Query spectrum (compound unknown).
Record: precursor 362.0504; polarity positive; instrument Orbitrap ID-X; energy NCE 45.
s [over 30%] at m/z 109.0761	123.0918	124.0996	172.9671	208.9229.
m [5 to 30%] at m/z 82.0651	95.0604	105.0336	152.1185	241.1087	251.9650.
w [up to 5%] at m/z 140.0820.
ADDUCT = [M+H]+
NEUTRAL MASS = 361.0419
PRECURSOR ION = C14H18Cl2N3O2S+
FRAGMENTS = 208.9229 C6H3Cl2O2S+; 124.0996 C7H12N2+; 123.0918 C7H11N2+
FORMULA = C14H17Cl2N3O2S
SMILES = CCn1ncc(CN(C)S(=O)(=O)c2cc(Cl)ccc2Cl)c1C
